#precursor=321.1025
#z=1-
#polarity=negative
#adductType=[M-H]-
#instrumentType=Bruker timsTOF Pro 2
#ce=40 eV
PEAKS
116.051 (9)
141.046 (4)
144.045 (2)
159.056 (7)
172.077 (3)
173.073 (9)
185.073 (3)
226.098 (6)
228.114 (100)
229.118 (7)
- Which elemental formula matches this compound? C14H18N4O3S
- Which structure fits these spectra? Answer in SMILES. c12cccc(C(=O)N3CCN(S(=O)(=O)NC)CC3)c1[nH]cc2
